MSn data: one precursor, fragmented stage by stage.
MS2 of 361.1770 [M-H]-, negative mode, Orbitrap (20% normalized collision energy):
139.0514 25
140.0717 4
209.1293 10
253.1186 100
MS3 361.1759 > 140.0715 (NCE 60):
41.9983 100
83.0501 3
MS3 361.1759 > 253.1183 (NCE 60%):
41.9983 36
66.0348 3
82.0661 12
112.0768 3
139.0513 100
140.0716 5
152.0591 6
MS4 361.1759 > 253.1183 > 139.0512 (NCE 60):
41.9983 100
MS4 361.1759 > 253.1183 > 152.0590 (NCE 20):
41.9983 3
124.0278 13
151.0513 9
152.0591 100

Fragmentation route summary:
C19H25N2O5- -(C12H15NO3)-> C7H10NO2-
C19H25N2O5- -(C7H8O)-> C12H17N2O4- -(C6H10O2)-> C6H7N2O2-
C19H25N2O5- -(C7H8O)-> C12H17N2O4- -(C5H9O2)-> C7H8N2O2-
From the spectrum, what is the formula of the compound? C19H26N2O5. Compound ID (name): Prolylleucine. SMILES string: CC(C)CC(NC(=O)C1CCCN1C(=O)OCc1ccccc1)C(=O)O.
